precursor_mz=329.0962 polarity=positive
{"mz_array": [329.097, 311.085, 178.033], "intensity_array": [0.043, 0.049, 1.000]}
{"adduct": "[M+H]+", "neutral_mass": "328.0882", "formula": "C17H16N2O3S", "neutral_losses": "H2O (water) to 311.085", "smiles": "CC(=O)Nc1ccccc1OCc1nc(-c2ccsc2)oc1C", "instrument": "Bruker timsTOF Pro 2", "collision_energy": "20 eV", "ccs": "171.7"}
